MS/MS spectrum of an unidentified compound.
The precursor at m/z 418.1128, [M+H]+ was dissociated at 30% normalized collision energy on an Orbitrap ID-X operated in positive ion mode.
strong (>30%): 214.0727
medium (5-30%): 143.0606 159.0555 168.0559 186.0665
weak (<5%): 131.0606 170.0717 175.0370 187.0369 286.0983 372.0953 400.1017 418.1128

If [M+H]+ is correct, the neutral compound is 418.1128 - 1.0073 = 417.1055 Da.
103 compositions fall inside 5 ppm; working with C19H14F3N5O3 (+1.6 ppm; RDBE 14).
How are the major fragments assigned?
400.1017 C19H13F3N5O2+, loss of water (H2O)
214.0727 C10H8N5O+, loss of C9H7F3O2
187.0369 C9H6F3O+, loss of C10H9N5O2
Annotation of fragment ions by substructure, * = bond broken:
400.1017 *C(Cn1cnc2c(nnn2-c2ccccc2)c1=O)c1ccc(OC(F)(F)F)cc1
214.0727 *n1cnc2c(nnn2-c2ccccc2)c1=O
187.0369 *CC(*)c1ccc(OC(F)(F)F)cc1
It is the C19H14F3N5O3 compound drawn as O=c1c2nnn(-c3ccccc3)c2ncn1CC(O)c1ccc(OC(F)(F)F)cc1.
